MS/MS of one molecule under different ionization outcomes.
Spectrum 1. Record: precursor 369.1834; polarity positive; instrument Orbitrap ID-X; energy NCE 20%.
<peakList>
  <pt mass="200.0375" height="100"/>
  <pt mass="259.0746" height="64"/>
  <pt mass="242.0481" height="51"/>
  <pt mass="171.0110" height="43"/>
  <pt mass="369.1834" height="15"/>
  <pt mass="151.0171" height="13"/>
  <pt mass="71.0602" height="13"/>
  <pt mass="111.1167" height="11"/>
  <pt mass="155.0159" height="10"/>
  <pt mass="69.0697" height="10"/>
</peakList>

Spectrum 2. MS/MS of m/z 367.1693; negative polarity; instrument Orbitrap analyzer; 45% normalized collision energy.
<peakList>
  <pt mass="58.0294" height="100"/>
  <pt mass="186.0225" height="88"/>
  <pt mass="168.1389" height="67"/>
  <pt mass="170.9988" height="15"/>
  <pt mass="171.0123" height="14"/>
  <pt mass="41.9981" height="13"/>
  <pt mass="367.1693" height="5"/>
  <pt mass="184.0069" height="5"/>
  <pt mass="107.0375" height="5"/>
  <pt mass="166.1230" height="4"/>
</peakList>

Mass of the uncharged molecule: 368.1761 from 369.1834 as [M+H]+; 368.1766 from 367.1693 as [M-H]-.
1. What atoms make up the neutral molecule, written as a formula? C18H28N2O4S
2. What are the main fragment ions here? from the [M+H]+ precursor, 259.0746 C10H15N2O4S+; 242.0481 C10H12NO4S+; 200.0375 C8H10NO3S+; 171.0110 C7H7O3S+; 151.0171 C3H7N2O3S+
3. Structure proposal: COc1ccc(S(=O)(=O)NCCC(=O)NC2CCCCCCC2)cc1
